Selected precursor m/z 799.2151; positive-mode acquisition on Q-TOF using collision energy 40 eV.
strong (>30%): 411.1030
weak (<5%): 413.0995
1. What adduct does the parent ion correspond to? [2M+Na]+
2. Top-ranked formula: C16H24N2O5S2
